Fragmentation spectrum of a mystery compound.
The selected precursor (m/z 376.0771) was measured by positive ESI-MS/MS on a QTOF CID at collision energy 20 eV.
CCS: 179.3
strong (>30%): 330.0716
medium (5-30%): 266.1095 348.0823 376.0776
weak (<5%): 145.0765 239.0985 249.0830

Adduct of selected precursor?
[M+H]+
Enter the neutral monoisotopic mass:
375.0689
Determine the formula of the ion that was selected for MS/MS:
C17H15FN3O4S+
Annotated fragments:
348.0823 C16H15FN3O3S+, 330.0716 C16H13FN3O2S+, 145.0765 C9H9N2+
Assignment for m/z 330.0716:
C16H13FN3O2S+
Which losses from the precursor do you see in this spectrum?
CO (carbon monoxide) to 348.0823, CH2O2 (formic acid (or H2O + CO)) to 330.0716
So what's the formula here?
C17H14FN3O4S
Q: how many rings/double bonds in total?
12
functional_groups:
carboxylic acid, aniline nitrogen, sulfonamide, benzene ring, pyrazole, aryl fluoride
Output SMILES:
O=C(O)Cc1cccc(NS(=O)(=O)c2cnn(-c3ccccc3F)c2)c1
Annotated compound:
2-{3-[1-(2-fluorophenyl)-1H-pyrazole-4-sulfonamido]phenyl}acetic acid
